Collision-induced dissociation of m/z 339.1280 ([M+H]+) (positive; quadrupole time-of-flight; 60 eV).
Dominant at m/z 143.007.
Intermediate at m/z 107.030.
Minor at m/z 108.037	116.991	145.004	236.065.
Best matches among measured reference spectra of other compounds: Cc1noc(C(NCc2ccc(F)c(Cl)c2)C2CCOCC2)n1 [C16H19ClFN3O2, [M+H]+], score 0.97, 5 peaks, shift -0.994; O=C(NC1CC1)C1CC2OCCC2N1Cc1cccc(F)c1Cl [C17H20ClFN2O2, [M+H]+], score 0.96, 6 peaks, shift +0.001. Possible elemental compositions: C8H22ClF2N6O2P (+2.6 ppm), C17H20ClFN2O2 (+2.9 ppm), C12H23ClN4O3S (+8.2 ppm), C22H20ClF (-9.0 ppm); 70 CHNOPSFCl formulas within 10 ppm. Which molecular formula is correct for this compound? C17H20ClFN2O2. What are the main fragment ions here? 143.007 C7H5ClF+, 108.037 C7H5F+, 107.030 C7H4F+. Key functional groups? amide, tertiary amine, benzene ring, pyrrolidine, aryl fluoride, aryl chloride. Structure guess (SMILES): O=C(NC1CC1)C1CC2OCCC2N1Cc1cc(F)ccc1Cl.
